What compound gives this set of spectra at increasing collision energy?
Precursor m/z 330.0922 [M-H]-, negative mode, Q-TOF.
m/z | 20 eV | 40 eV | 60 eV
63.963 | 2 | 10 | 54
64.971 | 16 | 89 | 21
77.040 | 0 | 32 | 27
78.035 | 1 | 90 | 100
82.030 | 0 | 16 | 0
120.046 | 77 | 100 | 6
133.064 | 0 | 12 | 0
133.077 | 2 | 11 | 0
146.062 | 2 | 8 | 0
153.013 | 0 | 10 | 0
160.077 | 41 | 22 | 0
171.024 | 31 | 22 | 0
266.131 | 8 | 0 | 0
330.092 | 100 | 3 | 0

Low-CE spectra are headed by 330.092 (C16H16N3O3S-); high-CE spectra are headed by 78.035 (C5H4N-).
Q: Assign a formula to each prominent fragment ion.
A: 160.077 C10H10NO-; 153.013 C6H5N2OS-; 120.046 C7H6NO-; 82.030 C4H4NO-; 78.035 C5H4N-; 77.040 C6H5-; 64.971 HO2S-; 63.963 O2S-
Q: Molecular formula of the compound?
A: C16H17N3O3S
Q: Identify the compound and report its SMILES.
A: O=C(c1ccccc1)N1CC(S(=O)(=O)NCc2cccnc2)C1
Q: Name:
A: 1-benzoyl-N-[(pyridin-3-yl)methyl]azetidine-3-sulfonamide
